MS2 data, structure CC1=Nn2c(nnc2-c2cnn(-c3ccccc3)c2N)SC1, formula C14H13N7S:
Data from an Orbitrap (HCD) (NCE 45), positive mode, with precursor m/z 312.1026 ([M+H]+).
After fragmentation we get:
m/e        Relative   Annotation
================================
184.0742   1.00
185.0820   0.35
271.0762   0.14       C12H11N6S+
212.0931   0.13
243.0574   0.09       C11H9N5S+
158.0711   0.04       C9H8N3+
170.0712   0.04
182.0714   0.04
59.9902    0.04
87.0010    0.03
226.0435   0.03
202.0433   0.03
